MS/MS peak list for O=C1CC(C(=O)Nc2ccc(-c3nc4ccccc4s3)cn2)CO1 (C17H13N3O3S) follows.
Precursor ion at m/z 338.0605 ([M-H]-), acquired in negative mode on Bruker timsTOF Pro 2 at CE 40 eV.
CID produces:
above 30% of base peak: 226.0452
5-30%: 158.0074 199.0337 99.0090 265.0444 237.0496
below 5%: 308.0529
CCS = 183.8
